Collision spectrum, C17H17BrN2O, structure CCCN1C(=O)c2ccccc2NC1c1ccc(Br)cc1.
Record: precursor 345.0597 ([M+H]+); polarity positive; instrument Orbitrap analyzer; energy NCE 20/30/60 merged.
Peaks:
77.0385	3	C6H5+
95.0490	8
105.0334	4	C7H5O+
105.0446	3	C6H5N2+
130.0287	15	C8H4NO+
152.0621	3
179.0731	15	C13H9N+
180.0570	8
207.0681	4	C14H9NO+
207.9396	2	C8H3BrNO+
285.9863	100	C14H9BrNO+
345.0586	23	C17H18BrN2O+
